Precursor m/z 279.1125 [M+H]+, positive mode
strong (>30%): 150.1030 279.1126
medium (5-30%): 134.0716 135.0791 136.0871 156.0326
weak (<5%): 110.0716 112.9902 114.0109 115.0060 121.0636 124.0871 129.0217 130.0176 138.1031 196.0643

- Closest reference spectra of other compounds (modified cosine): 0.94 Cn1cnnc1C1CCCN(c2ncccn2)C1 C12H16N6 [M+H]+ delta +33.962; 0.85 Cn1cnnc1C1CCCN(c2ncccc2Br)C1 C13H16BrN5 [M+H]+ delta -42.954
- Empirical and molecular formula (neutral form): C12H15ClN6
- Assign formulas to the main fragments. 156.0326 C6H7ClN3+, 150.1030 C8H12N3+, 136.0871 C7H10N3+, 135.0791 C7H9N3+, 134.0716 C7H8N3+
- What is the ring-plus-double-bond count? 8
- Structure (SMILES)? Cn1cnnc1C1CCCN(c2ncc(Cl)cn2)C1
- Which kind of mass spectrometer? Bruker timsTOF Pro 2
- Energy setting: stepped 20/40/60 eV
- CCS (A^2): 159.2
